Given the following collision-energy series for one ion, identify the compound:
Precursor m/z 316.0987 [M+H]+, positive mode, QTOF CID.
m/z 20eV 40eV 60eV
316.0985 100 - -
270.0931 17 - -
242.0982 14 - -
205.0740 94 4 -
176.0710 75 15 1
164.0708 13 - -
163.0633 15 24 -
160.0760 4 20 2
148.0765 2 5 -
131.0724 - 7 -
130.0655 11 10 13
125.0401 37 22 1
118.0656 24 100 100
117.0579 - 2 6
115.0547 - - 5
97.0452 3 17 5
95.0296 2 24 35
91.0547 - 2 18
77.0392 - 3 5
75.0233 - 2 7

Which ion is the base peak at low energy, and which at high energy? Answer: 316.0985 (C17H15FNO4+) and 118.0656 (C8H8N+), respectively.
Key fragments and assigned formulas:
270.0931 C16H13FNO2+, 242.0982 C15H13FNO+, 176.0710 C10H10NO2+, 164.0708 C9H10NO2+, 163.0633 C9H9NO2+, 160.0760 C10H10NO+, 130.0655 C9H8N+, 125.0401 C7H6FO+
So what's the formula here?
C17H14FNO4
Structural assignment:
O=C(O)C1CN(C(=O)COc2ccc(F)cc2)c2ccccc21
